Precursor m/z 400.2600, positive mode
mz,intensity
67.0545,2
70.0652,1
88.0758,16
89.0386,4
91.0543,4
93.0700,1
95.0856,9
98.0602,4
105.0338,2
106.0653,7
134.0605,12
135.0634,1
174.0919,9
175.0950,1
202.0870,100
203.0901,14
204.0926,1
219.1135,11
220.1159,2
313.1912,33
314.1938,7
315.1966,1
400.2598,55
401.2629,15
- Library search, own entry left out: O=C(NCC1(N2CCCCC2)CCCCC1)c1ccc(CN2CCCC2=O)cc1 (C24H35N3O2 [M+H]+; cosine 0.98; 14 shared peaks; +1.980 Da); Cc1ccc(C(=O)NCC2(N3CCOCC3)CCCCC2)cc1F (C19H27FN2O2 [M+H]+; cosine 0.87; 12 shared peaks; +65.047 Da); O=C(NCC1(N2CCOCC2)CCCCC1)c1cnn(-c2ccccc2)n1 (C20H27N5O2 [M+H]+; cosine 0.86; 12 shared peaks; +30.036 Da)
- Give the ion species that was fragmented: [M+H]+
- Candidate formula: C23H33N3O3
- Fragment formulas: 313.1912 C19H25N2O2+, 219.1135 C12H15N2O2+, 202.0870 C12H12NO2+, 174.0919 C11H12NO+, 134.0605 C8H8NO+, 106.0653 C7H8N+, 95.0856 C7H11+, 88.0758 C4H10NO+
- Neutral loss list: C4H9NO (morpholine) to 313.1912
- Are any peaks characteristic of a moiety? 91.0543 = benzyl/tropylium
- Which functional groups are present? amide, lactam, tertiary amine, benzene ring, morpholine
- Which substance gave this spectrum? N-{[1-(morpholin-4-yl)cyclohexyl]methyl}-4-[(2-oxopyrrolidin-1-yl)methyl]benzamide
- Resolved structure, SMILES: O=C(NCC1(N2CCOCC2)CCCCC1)c1ccc(CN2CCCC2=O)cc1
- MS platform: Bruker timsTOF Pro 2
- Which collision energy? stepped 20/40/60 eV
- CCS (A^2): 208.1
